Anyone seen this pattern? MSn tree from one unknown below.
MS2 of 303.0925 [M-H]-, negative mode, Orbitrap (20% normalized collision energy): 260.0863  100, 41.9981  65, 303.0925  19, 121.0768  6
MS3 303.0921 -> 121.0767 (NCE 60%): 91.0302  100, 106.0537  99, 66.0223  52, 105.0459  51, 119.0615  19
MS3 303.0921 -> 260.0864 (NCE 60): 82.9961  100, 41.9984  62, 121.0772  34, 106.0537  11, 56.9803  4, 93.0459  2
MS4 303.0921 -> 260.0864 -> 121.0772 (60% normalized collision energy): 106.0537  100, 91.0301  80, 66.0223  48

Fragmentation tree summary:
C14H15N4O2S- -(C7H6N2O2S)-> C7H9N2-
C14H15N4O2S- -(CHNO)-> C13H14N3OS- -(C6H5NOS)-> C7H9N2-
Question: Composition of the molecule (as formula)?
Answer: C14H16N4O2S
Question: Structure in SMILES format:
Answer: NC(=O)c1ccc(C(=O)N2CCC(c3ncc[nH]3)CC2)s1
